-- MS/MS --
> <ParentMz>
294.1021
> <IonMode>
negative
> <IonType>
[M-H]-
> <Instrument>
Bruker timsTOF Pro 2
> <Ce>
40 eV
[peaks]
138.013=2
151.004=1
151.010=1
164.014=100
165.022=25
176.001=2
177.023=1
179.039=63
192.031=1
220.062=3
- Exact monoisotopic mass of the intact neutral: 295.1088
- Formula, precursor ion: C14H17ClN3O2-
- Assigned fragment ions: 179.039 C9H8ClN2-, 165.022 C8H6ClN2-
- Calculated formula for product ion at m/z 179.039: C9H8ClN2-
- Neutral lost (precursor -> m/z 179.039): C5H9NO2
- Molecular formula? C14H18ClN3O2
- What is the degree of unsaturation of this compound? 7
- Present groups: carboxylic acid; tertiary amine; benzene ring; imidazole; aryl chloride
- Enter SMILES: CCCN(CC(=O)O)Cc1nc2cc(Cl)ccc2n1C
